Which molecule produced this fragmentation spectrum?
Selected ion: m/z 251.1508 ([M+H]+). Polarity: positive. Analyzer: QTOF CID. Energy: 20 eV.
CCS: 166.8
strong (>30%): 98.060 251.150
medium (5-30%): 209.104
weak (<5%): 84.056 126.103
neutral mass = 250.1430
neutral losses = C3H6 (propene) to 209.104
formula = C12H18N4O2
rdbe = 6
smiles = CC(C)n1cc(NC(=O)C2CCC(=O)N2C)cn1
